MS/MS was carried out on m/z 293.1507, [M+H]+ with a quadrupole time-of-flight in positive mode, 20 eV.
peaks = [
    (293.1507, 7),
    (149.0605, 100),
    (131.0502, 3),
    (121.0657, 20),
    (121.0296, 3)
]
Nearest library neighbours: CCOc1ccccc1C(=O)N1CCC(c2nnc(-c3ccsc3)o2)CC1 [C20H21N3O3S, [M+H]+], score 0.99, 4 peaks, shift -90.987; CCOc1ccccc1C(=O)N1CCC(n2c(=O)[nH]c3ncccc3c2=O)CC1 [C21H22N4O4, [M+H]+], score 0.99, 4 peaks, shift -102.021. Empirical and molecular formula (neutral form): C15H20N2O4. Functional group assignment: amide; benzene ring; morpholine. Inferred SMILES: CCOc1ccccc1C(=O)N1CCOC(C(=O)NC)C1. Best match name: 4-(2-ethoxybenzoyl)-N-methylmorpholine-2-carboxamide.
